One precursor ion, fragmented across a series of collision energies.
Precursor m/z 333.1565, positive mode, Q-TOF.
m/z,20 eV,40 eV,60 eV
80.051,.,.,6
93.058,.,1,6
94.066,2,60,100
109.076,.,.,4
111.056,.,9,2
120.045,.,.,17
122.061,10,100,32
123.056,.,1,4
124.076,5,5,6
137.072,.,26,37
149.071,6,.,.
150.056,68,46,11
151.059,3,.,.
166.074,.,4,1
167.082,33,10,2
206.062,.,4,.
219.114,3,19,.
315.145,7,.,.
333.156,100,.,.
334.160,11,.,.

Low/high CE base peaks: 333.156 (C16H21N4O4+) / 94.066 (C6H8N+).
adduct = [M+H]+
fragments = 219.114 C12H15N2O2+, 167.082 C8H11N2O2+, 150.056 C8H8NO2+, 137.072 C7H9N2O+, 122.061 C7H8NO+, 120.045 C7H6NO+, 94.066 C6H8N+
formula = C16H20N4O4
smiles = Cc1nc(C2CC2)oc1C(=O)NC1COCC1Oc1cnn(C)c1
